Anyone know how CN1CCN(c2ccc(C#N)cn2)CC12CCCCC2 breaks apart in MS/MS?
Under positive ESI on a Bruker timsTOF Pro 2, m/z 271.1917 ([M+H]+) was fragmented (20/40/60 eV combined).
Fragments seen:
mz: [95.086,103.030,119.061,120.057,132.056,146.072,177.114,214.136,240.151,271.192]
y: [7,6,3,4,2,36,2,2,100,36]
ann: ["C7H11+","C6H3N2+","C7H7N2+","C6H6N3+","C7H6N3+","C8H8N3+","C9H13N4+","C13H16N3+","C15H18N3+","C16H23N4+"]
Ion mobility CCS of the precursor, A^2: 168.9
